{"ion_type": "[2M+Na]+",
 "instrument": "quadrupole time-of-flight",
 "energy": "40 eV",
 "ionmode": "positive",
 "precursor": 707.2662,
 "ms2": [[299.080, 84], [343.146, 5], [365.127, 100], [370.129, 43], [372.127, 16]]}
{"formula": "C19H19FN2O3", "fragments": "365.127 C19H19FN2NaO3+, 299.080 C14H13FN2NaO3+", "smiles": "CN(Cc1cccc(F)c1)C(=O)CN1C(=O)C2C3C=CC(C3)C2C1=O"}
